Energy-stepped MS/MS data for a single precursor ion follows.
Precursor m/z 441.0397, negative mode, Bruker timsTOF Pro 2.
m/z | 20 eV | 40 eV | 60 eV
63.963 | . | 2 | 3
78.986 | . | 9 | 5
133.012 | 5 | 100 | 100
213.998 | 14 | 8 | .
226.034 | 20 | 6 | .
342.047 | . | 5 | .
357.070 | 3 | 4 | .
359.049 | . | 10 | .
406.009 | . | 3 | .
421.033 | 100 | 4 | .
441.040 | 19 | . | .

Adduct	[M-H]-
Formula	C21H15FN2O4S2
Smiles	CS(=O)(=O)c1ccc(F)c(NC(=O)c2sc(-c3ccco3)nc2-c2ccccc2)c1
